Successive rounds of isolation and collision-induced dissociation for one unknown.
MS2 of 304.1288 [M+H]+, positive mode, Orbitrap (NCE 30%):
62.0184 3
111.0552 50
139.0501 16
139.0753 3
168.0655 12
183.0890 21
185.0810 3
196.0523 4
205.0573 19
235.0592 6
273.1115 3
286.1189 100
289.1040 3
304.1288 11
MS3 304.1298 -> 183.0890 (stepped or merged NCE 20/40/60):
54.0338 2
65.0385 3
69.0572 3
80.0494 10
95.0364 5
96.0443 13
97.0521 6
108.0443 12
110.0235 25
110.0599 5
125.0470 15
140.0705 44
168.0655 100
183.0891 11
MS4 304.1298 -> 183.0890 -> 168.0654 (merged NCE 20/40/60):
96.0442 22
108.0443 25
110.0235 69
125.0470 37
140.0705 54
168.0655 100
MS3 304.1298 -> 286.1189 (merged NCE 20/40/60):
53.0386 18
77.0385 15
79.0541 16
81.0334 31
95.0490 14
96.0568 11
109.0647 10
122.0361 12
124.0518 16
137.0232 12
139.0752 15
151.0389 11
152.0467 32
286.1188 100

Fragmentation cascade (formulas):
C15H18N3O4+ -(C6H5N2O)-> C9H13NO3+ -(CH3)-> C8H10NO3+
C15H18N3O4+ -(H2O)-> C15H16N3O3+
1. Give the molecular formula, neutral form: C15H17N3O4
2. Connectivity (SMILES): c1(OC)cc(NC(=O)c2cncc(C)n2)cc(OC)c1OC
3. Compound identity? 6-Methyl-N-(3,4,5-trimethoxyphenyl)pyrazine-2-carboxamide
